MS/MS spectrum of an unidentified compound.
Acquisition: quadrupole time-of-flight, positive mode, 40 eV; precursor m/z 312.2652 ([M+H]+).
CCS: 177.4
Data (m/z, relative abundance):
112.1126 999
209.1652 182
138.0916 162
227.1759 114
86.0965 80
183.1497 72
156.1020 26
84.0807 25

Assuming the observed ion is [M+H]+, M is 312.2652 - 1.0073 = 311.2579 Da.
Candidates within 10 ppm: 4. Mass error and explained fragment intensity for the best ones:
C17H33N3O2 +2.1 ppm, 100%
C10H30FN9O +7.0 ppm, 16%
C12H31F2N7 -9.6 ppm, 5%
C15H32F3N3 +9.9 ppm, 5%
Scoring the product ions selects C17H33N3O2 (mass error +2.1 ppm, RDBE 3).
With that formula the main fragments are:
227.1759 C12H23N2O2+, loss of piperidine (C5H11N)
209.1652 C12H21N2O+, loss of C5H13NO
183.1497 C10H19N2O+, loss of C7H15NO
138.0916 C8H12NO+, loss of C9H22N2O
112.1126 C7H14N+, loss of C10H20N2O2
86.0965 C5H12N+, loss of C12H22N2O2
Which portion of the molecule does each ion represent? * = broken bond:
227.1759 *C(C)(C)CNC(=O)N1CCCC1C(C)(C)O
209.1652 *C(C)(C)CNC(=O)N1CCCC1C(*)(C)C
183.1497 *C(=O)NCC(C)(C)N1CCCCC1
138.0916 *C(=O)N1CCCC1C(*)(C)C
The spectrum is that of 2-(2-hydroxypropan-2-yl)-N-[2-methyl-2-(piperidin-1-yl)propyl]pyrrolidine-1-carboxamide, C17H33N3O2, SMILES CC(C)(O)C1CCCN1C(=O)NCC(C)(C)N1CCCCC1.
